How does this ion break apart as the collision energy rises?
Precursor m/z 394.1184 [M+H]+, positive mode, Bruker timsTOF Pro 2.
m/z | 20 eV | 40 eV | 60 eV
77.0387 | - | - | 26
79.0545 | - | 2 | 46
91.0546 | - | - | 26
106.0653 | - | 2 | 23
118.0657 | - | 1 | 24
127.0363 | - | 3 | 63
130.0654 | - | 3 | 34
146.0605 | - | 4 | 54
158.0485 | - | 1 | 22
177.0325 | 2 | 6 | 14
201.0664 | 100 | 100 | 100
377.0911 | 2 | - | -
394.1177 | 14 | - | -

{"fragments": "201.0664 C11H9N2O2+, 177.0325 C8H5F4+, 106.0653 C7H8N+, 91.0546 C7H7+, 79.0545 C6H7+, 77.0387 C6H5+", "formula": "C19H15F4N3O2", "name": "1-(4-methylphenyl)-5-oxo-N-[2,2,2-trifluoro-1-(4-fluorophenyl)ethyl]-2,5-dihydro-1H-pyrazole-3-carboxamide", "smiles": "Cc1ccc(-n2[nH]c(C(=O)NC(c3ccc(F)cc3)C(F)(F)F)cc2=O)cc1"}
